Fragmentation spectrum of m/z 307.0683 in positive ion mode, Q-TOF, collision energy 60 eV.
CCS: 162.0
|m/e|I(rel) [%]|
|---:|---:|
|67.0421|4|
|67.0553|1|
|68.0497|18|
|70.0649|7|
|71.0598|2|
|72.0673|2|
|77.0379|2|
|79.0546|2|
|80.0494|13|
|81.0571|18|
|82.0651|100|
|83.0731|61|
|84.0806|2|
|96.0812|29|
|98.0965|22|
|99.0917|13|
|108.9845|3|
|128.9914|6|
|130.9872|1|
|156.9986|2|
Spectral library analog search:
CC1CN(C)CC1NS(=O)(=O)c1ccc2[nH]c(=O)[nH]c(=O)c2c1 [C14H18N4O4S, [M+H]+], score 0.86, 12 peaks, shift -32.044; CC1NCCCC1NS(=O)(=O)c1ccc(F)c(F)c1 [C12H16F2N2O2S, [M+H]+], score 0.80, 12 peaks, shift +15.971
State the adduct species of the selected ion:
[M+H]+
Formula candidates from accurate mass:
C12H16ClFN2O2S (+1.7 ppm), C15H15ClN2OS (+5.4 ppm), C14H17Cl2FO2 (+6.7 ppm), C13H14F3O3P (-7.3 ppm); 75 CHNOPSFCl formulas within 10 ppm
So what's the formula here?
C12H16ClFN2O2S
What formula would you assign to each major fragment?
96.0812 C6H10N+; 83.0731 C5H9N+; 82.0651 C5H8N+
Top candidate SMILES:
CC1CN(C)CC1NS(=O)(=O)c1cc(F)ccc1Cl
What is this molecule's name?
2-chloro-N-(1,4-dimethylpyrrolidin-3-yl)-5-fluorobenzene-1-sulfonamide
